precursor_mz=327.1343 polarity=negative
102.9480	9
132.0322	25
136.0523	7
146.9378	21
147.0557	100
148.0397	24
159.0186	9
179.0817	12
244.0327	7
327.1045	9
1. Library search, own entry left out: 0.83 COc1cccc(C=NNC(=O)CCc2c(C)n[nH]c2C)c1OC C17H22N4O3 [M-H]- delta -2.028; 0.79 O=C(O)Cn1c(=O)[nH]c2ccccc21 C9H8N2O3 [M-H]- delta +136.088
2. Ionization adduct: [M-H]-
3. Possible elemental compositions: C14H24F3O3P (+0.2 ppm), C13H20F4N2O3 (+1.7 ppm), C18H20N2O4 (-2.2 ppm), C11H25FN4O2S2 (+3.9 ppm), C11H26ClN4O3P (-4.7 ppm); 24 CHNOPSFCl formulas within 5 ppm
4. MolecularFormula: C18H20N2O4
5. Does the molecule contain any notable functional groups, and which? amide; methoxy; benzene ring
6. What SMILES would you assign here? COc1ccc(CC(=O)NN=Cc2cccc(OC)c2OC)cc1
7. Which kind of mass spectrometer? Orbitrap ID-X
8. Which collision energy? NCE 30
